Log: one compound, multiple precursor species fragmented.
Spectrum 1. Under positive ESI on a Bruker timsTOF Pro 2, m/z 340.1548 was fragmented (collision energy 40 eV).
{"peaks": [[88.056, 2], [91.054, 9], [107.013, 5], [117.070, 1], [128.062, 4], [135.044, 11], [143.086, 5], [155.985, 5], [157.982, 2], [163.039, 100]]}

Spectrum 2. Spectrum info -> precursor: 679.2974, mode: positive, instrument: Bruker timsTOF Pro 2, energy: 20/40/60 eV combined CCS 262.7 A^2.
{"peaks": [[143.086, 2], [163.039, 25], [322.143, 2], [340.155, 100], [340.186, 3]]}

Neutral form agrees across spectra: 339.1475 from 340.1548 as [M+H]+; 339.1451 from 679.2974 as [2M+H]+.
Question: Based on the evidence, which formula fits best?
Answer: C20H21NO4
Question: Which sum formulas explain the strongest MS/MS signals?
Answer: from the [2M+H]+ precursor, 340.155 C20H22NO4+, 163.039 C9H7O3+
Question: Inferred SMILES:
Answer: O=C(c1ccc2c(c1)OCCO2)N1CC(O)C(Cc2ccccc2)C1
